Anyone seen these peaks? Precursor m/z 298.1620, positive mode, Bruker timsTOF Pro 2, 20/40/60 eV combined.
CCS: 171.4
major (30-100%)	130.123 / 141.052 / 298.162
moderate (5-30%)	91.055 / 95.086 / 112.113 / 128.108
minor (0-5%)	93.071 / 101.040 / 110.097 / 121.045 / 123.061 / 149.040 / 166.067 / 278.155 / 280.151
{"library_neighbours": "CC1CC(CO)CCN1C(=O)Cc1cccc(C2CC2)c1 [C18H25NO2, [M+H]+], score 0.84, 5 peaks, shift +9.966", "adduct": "[M+H]+", "neutral_mass": "297.1540", "candidate_formulas": "C13H22F3NO3 (-1.5 ppm), C16H21F2NO2 (+2.3 ppm), C13H28ClNO2S (+6.0 ppm), C12H28NO3PS (+6.6 ppm), C15H23NO5 (-9.8 ppm); 20 CHNOPSFCl formulas within 10 ppm", "formula": "C16H21F2NO2", "smiles": "CC1CC(CO)CCN1C(=O)Cc1cccc(C(F)F)c1"}
